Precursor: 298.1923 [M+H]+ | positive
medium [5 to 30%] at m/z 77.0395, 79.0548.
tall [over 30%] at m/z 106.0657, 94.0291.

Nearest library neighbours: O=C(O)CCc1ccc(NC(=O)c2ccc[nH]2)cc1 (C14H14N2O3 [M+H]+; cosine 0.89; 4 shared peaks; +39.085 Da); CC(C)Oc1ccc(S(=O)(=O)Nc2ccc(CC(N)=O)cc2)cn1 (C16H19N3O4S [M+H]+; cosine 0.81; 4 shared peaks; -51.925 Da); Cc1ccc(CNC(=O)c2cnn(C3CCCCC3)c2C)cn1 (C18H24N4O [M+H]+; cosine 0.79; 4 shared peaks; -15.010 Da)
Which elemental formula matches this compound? C18H23N3O
Which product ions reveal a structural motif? 77.0395 = phenyl
Key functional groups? amide, tertiary amine, benzene ring, piperidine
Deduced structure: CC1CCCCN1Cc1ccc(NC(=O)c2cc[nH]c2)cc1
MS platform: Bruker timsTOF Pro 2
Energy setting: 60 eV
Collision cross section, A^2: 249.7
